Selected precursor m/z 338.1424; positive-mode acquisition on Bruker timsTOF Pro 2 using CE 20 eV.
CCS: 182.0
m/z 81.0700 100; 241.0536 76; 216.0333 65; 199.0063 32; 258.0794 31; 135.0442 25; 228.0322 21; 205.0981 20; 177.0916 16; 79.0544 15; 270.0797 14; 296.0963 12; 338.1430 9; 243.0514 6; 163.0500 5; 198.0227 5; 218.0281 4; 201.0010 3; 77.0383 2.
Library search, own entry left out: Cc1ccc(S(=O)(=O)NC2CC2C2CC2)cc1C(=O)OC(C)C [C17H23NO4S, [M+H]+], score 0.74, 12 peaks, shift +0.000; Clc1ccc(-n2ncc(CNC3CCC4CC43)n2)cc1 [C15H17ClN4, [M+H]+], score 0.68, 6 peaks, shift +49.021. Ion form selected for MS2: [M+H]+. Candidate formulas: C17H23NO4S (+1.0 ppm), C8H22F3N7S2 (+6.2 ppm), C9H20ClN9O3 (-7.8 ppm), C14H25Cl2N3O2 (+8.1 ppm); 49 CHNOPSFCl formulas within 10 ppm. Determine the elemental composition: C17H23NO4S. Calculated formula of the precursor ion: C17H24NO4S+. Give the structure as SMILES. Cc1ccc(S(=O)(=O)NCC2C=CCC2)cc1C(=O)OC(C)C.
